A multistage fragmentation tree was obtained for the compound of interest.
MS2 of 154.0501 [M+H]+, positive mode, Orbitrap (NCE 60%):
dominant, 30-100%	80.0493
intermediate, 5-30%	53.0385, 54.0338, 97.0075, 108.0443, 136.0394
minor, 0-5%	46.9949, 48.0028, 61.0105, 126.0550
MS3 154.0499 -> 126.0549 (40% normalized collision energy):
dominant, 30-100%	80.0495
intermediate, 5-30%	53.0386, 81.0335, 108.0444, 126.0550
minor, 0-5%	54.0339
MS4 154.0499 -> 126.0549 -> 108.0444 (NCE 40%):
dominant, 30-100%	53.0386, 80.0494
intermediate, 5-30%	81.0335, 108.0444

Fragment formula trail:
C7H8NO3+ -(CO)-> C6H8NO2+ -(H2O)-> C6H6NO+
FORMULA: C7H7NO3
CLASS: Benzene and substituted derivatives / Benzoic acids and derivatives
NP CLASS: Amino acids and Peptides > Small peptides > Aminoacids
NAME: 2-Amino-3-hydroxybenzoic acid
SMILES: c1ccc(C(=O)O)c(N)c1O
REPORTED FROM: Homo sapiens, Streptomyces chartreusis, among others
